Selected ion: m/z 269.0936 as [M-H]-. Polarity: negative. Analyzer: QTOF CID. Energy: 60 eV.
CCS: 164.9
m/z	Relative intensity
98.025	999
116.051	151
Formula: C15H14N2O3
Fragments: 116.051 C8H6N-, 98.025 C4H4NO2-
Smiles: C#Cc1cccc(NC(=O)C(C)N2C(=O)CCC2=O)c1
